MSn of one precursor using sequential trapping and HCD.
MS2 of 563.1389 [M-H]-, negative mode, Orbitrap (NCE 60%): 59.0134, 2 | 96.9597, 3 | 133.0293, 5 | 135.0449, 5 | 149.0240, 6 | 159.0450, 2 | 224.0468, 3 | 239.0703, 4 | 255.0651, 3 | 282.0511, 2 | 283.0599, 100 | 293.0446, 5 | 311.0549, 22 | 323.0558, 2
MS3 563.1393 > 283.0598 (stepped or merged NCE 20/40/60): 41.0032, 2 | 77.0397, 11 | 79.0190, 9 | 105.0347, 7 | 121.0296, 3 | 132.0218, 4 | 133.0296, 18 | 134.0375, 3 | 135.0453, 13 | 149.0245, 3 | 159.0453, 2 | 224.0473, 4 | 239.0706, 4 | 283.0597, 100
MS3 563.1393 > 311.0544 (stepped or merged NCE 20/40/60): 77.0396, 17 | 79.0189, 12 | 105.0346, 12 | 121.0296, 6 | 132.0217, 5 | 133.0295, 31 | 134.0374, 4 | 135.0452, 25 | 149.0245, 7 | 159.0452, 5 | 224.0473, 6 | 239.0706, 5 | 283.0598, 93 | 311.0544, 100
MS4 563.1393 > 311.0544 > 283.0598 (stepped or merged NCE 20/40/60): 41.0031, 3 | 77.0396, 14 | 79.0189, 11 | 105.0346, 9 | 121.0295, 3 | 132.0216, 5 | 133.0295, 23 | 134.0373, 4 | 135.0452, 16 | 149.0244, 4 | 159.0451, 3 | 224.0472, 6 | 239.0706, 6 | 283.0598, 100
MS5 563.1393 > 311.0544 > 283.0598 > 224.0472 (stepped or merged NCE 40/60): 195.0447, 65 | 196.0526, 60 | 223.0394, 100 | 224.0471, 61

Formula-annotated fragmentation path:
C26H27O14- -(C10H16O9)-> C16H11O5-
C26H27O14- -(C9H16O8)-> C17H11O6- -(CO)-> C16H11O5- -(C2H3O2)-> C14H8O3-
- What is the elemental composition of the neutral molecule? C26H28O14
- Proposed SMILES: O=c1c(-c2ccc(O)cc2)coc2c(C3OC(CO)C(O)C(OC4OCC(O)C(O)C4O)C3O)c(O)cc(O)c12
